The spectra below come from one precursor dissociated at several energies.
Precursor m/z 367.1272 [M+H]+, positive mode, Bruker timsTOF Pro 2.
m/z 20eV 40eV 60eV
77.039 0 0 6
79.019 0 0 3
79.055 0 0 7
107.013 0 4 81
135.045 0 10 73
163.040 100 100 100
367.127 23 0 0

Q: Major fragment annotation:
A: 163.040 C9H7O3+, 135.045 C8H7O2+, 107.013 C6H3O2+
Q: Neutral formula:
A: C18H17F3N2O3
Q: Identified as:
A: N-[2-(dimethylamino)-5-(trifluoromethyl)phenyl]-2,3-dihydro-1,4-benzodioxine-6-carboxamide
Q: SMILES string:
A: C(F)(F)(F)c1ccc(N(C)C)c(NC(=O)c2ccc3c(c2)OCCO3)c1
